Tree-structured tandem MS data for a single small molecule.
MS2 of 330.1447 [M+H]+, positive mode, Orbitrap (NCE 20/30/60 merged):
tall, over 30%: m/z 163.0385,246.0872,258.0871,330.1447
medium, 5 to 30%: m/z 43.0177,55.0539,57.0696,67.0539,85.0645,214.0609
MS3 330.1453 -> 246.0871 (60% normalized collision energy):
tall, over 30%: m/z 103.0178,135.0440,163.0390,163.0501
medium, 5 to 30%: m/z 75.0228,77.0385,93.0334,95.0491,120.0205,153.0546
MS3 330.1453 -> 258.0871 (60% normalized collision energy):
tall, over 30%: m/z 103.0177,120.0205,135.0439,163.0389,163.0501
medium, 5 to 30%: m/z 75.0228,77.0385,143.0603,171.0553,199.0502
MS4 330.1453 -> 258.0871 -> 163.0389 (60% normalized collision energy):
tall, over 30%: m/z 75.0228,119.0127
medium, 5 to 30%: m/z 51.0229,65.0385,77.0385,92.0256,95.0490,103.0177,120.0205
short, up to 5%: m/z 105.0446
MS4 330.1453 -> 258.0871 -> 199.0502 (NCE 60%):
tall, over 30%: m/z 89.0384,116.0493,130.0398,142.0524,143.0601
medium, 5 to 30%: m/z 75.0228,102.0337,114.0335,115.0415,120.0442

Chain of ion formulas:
C17H20N3O4+ -(C5H8O)-> C12H12N3O3+
C17H20N3O4+ -(C4H8O)-> C13H12N3O3+ -(C4H5N3)-> C9H7O3+
C17H20N3O4+ -(C4H8O)-> C13H12N3O3+ -(C2H5NO)-> C11H7N2O2+
formula	C17H19N3O4
smiles	COC(=O)c1ccc(C(=O)Nc2cnn(C3CCOCC3)c2)cc1
